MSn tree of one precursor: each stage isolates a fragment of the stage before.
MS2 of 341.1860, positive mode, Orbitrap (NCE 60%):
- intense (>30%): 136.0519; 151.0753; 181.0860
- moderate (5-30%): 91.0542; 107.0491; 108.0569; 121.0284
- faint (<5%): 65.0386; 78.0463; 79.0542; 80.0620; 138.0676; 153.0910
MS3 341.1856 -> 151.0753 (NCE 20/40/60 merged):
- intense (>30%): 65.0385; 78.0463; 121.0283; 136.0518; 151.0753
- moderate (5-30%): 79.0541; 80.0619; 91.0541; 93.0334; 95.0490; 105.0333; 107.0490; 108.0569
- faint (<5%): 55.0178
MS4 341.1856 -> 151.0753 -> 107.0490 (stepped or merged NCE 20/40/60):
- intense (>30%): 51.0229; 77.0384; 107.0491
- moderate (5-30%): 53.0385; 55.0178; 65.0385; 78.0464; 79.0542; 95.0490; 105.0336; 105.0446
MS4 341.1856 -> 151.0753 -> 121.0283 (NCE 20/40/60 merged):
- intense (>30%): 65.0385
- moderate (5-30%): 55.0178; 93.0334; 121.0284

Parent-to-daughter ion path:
C20H25N2O3+ -(C11H14N2O)-> C9H11O2+ -(C2H4O)-> C7H7O+
C20H25N2O3+ -(C11H14N2O)-> C9H11O2+ -(C2H6)-> C7H5O2+
Adduct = [M+H]+
Formula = C20H24N2O3
Smiles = COc1cc(OC)c(OC)cc1CNCCc1c[nH]c2ccccc12
Name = 2-(1H-indol-3-yl)-N-(2,4,5-trimethoxybenzyl)ethanamine
